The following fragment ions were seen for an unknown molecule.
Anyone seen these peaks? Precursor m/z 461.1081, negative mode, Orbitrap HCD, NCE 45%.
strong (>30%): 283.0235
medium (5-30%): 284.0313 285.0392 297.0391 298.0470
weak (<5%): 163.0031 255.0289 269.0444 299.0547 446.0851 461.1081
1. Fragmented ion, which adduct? [M-H]-
2. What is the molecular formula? C22H22O11
3. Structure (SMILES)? COc1c(OC2OC(CO)C(O)C(O)C2O)cc2oc(-c3ccc(O)cc3)cc(=O)c2c1O
4. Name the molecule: Homoplantaginin
